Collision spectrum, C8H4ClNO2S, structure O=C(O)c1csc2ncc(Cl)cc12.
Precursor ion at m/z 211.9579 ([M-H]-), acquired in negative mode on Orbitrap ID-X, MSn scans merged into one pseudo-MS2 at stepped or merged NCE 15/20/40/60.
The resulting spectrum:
167.9674 100 C7H3ClNS-
104.9802 14
131.9911 12 C7H2NS-
211.9574 5 C8H3ClNO2S-
